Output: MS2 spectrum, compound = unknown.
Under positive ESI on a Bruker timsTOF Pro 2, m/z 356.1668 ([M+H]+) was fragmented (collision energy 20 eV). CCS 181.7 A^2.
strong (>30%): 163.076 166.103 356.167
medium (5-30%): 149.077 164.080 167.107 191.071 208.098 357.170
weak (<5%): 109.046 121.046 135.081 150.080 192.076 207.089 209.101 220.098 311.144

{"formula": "C21H22FNO3", "groups": "amide; methoxy; benzene ring; aryl fluoride", "name": "N-{[1-(4-fluorophenyl)cyclopropyl]methyl}-6-methoxy-3,4-dihydro-2H-1-benzopyran-3-carboxamide", "smiles": "COc1ccc2c(c1)CC(C(=O)NCC1(c3ccc(F)cc3)CC1)CO2"}
